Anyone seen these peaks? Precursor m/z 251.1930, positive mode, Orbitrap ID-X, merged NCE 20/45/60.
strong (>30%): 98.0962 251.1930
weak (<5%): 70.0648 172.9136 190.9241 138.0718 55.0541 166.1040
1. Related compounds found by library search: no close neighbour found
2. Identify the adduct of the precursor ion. [M+H-2H2O]+
3. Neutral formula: C13H27BN2O4
4. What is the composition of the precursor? C13H24BN2O2+
5. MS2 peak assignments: 138.0718 C6H9BNO2+, 98.0962 C6H12N+, 70.0648 C4H8N+
6. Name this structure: Arginase inhibitor 1
7. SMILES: NC(CCCCB(O)O)(CCN1CCCCC1)C(=O)O
